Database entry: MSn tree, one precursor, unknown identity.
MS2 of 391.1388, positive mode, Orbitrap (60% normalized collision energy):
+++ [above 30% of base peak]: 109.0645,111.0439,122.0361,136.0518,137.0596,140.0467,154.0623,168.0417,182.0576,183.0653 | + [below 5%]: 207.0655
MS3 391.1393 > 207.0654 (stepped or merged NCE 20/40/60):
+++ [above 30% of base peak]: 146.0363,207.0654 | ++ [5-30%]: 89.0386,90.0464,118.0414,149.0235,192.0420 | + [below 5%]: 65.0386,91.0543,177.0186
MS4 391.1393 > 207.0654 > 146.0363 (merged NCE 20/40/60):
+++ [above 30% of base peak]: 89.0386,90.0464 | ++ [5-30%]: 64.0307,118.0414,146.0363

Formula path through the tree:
C20H23O8+ -(C9H12O4)-> C11H11O4+ -(C2H5O2)-> C9H6O2+
adduct: [M+H]+
formula: C20H22O8
smiles: COc1cc2c(c(OC)c1OC)OCC1c3cc(O)c(OC)c(OC)c3OC21
name: challenge-224
